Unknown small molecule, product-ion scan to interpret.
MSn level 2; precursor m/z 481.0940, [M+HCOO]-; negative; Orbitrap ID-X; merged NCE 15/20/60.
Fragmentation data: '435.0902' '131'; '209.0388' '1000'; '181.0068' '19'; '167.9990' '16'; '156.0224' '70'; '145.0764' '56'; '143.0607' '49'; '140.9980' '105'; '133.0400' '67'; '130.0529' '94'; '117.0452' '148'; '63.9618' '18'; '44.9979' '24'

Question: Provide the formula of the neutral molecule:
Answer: C19H21ClN4O4S
Question: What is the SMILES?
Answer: COc1ccc(Cl)cc1NC(=O)NCCN1c2ccccc2N(C2CC2)S1(=O)=O
